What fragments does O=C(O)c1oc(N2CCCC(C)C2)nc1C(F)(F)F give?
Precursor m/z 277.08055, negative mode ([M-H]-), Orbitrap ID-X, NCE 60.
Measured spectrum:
68.99515:32
75.99979:19
87.99977:6
108.99007:100
145.07654:3
185.08864:8
